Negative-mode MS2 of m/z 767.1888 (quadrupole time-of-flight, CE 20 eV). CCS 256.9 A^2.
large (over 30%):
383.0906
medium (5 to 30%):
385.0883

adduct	[2M-H]-
formula	C19H17ClN4O3
